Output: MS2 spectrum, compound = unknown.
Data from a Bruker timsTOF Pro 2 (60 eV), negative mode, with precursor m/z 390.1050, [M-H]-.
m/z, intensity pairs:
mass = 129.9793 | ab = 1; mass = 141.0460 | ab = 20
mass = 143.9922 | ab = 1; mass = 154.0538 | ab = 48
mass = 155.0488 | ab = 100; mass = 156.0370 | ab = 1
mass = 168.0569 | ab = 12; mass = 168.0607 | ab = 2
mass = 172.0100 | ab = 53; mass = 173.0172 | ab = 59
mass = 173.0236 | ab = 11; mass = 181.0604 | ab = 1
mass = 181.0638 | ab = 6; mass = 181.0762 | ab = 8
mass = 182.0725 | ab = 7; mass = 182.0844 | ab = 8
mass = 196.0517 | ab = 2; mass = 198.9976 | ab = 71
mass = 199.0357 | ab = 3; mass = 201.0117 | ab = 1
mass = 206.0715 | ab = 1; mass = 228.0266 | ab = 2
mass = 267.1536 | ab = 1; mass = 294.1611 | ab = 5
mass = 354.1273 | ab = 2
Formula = C19H22ClN3O2S
Name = N-[2-(5-chlorothiophen-2-yl)pyridin-3-yl]-3-(oxan-4-yl)pyrrolidine-1-carboxamide
Smiles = O=C(Nc1cccnc1-c1ccc(Cl)s1)N1CCC(C2CCOCC2)C1
